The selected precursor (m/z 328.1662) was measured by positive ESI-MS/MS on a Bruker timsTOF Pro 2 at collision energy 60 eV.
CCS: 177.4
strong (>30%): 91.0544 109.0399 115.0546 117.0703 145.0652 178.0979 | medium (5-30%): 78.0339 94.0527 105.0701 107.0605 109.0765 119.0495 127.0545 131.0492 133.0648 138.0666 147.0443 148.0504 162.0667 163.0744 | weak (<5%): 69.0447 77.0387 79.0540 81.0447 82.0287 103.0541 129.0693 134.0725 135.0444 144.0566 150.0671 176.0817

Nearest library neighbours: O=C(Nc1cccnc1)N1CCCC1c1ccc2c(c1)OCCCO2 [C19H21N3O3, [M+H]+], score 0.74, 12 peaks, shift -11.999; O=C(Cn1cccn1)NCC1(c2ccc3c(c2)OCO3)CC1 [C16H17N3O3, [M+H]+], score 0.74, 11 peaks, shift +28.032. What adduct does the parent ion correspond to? [M+H]+. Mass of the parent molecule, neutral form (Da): 327.1583. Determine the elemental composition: C18H21N3O3. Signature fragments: 91.0544 = benzyl/tropylium. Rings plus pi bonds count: 10. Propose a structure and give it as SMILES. COc1ccnc(N2CCCC2c2ccc3c(c2)OCCCO3)n1.
